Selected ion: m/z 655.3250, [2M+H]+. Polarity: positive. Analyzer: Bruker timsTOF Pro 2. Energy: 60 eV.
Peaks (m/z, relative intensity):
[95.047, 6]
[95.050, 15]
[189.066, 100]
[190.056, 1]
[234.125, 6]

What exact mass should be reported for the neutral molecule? 327.1583. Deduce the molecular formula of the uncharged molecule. C18H21N3O3. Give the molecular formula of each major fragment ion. 234.125 C12H16N3O2+; 189.066 C10H9N2O2+; 95.050 C6H7O+. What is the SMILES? CCN(Cc1occc1C)C(=O)c1ccc2c(c1)[nH]c(=O)n2CC.
